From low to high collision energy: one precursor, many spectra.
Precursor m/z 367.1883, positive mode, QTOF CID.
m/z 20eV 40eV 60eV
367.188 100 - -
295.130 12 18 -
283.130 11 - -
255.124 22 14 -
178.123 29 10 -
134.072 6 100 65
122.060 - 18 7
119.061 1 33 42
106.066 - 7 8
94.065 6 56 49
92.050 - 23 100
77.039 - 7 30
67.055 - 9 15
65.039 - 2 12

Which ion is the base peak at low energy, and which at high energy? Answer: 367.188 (C19H23N6O2+) and 92.050 (C6H6N+), respectively.
adduct	[M+H]+
fragments	295.130 C15H15N6O+; 283.130 C14H15N6O+; 134.072 C7H8N3+; 119.061 C7H7N2+; 94.065 C6H8N+; 92.050 C6H6N+; 77.039 C6H5+; 67.055 C5H7+
formula	C19H22N6O2
smiles	Cc1ccnc(-c2noc(C3CCc4nnn(C5CCOCC5)c4C3)n2)c1
